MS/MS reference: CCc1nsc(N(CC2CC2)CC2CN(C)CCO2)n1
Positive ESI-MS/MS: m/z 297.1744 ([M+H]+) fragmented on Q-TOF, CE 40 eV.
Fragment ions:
70.065  7 / 72.081  18 / 86.060  6 / 87.027  17 / 88.076  15 / 96.081  4 / 100.076  12 / 112.076  100
113.017  5 / 114.092  47 / 115.033  20 / 142.044  20 / 156.060  13 / 168.059  19 / 169.079  7 / 186.070  17
222.106  9 / 240.117  20 / 243.128  30 / 297.175  13
